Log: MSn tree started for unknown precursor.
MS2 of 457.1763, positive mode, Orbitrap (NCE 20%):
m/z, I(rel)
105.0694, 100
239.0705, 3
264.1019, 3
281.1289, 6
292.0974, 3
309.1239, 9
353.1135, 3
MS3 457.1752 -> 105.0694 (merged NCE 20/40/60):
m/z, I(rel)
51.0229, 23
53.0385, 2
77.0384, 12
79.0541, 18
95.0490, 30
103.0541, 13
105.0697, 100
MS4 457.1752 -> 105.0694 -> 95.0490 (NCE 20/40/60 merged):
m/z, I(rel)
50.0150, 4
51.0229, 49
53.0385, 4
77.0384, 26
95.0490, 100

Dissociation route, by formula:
C27H25N2O5+ -(C19H16N2O5)-> C8H9+
1. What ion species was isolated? [M+H]+
2. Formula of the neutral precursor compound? C27H24N2O5
3. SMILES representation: Cc1noc(-c2ccc(-c3ccc(CC(=O)O)cc3)cc2)c1NC(=O)OC(C)c1ccccc1
